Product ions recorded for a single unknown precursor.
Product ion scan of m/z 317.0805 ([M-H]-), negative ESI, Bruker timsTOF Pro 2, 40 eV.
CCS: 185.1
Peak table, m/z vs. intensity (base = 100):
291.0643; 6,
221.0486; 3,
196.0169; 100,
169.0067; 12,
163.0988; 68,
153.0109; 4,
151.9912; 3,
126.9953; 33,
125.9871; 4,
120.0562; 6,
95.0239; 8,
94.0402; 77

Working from [M-H]-: M = 317.0805 + 1.0073 = 318.0878 Da.
Entry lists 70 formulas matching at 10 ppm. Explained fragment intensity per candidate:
C10H16Cl2N8 +0.9 ppm, 100%
C11H13F3N6S +1.0 ppm, 100%
C15H15ClN4O2 -1.8 ppm, 100%
While C15H15ClN4O2 and C10H16Cl2N8 explain an equal share of the peaks, the assignment goes to C15H15ClN4O2 (-1.8 ppm, RDBE 10).
Reading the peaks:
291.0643 C13H12ClN4O2-, loss of acetylene (C2H2)
196.0169 C9H7ClNO2-, loss of C6H7N3
169.0067 C8H6ClO2-, loss of C7H8N4
163.0988 C8H11N4-, loss of C7H3ClO2
126.9953 C6H4ClO-, loss of C9H10N4O
120.0562 C6H6N3-, loss of C9H8ClNO2
94.0402 C4H4N3-, loss of C11H10ClNO2
Likely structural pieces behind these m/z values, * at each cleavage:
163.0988 *N1CCN(c2cnccn2)CC1
126.9953 *c1ccc(Cl)cc1O
94.0402 *N(*)c1cnccn1
Confirmed: O=C(c1ccc(Cl)cc1O)N1CCN(c2cnccn2)CC1 (C15H15ClN4O2).
